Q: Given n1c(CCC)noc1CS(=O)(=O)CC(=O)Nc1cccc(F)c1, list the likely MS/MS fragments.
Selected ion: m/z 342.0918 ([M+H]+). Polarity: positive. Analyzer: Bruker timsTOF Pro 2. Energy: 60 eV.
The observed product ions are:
(83.061 15)|(85.077 26)|(92.049 13)|(95.030 10)|(104.965 12)|(107.029 12)|(109.045 13)|(111.047 11)|(112.056 35)|(124.056 15)|(143.007 10)|(145.003 100)
